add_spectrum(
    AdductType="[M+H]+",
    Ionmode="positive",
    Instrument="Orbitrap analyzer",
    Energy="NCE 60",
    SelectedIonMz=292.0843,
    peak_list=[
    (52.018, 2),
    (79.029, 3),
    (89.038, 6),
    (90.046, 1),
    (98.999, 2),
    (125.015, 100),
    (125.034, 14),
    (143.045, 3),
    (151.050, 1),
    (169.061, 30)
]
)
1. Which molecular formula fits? C14H14ClN3O2
2. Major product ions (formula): 125.034 C5H5N2O2+, 125.015 C7H6Cl+, 89.038 C7H5+
3. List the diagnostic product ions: 125.015 = chlorobenzyl
4. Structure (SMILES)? O=C(NCc1ccc(Cl)cc1)c1cn2c(n1)COCC2
5. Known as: N-[(4-chlorophenyl)methyl]-5H,6H,8H-imidazo[2,1-c][1,4]oxazine-2-carboxamide
